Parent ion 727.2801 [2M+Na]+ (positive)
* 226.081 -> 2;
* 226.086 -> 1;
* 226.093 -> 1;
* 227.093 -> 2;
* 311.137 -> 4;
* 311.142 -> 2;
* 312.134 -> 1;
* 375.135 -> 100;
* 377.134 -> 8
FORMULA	C17H24N2O4S
SMILES	COc1ccc(CN2CC(C(=O)NC(C)CS(C)=O)CC2=O)cc1
INSTRUMENT	Bruker timsTOF Pro 2
COLLISION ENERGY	40 eV
CCS	257.9
